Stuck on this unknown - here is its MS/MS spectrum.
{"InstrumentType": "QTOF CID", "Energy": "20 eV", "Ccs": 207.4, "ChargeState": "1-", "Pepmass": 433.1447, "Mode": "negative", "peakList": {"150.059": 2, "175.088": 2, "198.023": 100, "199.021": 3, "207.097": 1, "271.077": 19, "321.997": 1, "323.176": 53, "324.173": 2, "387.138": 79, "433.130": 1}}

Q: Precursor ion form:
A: [M+HCOO]-
Q: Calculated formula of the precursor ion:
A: C21H25N2O6S-
Q: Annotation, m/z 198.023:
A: C8H8NO3S-
Q: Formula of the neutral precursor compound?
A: C20H24N2O4S
Q: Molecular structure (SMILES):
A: CNC(=O)c1ccc(S(=O)(=O)N(CCCO)C2CCc3ccccc32)cc1
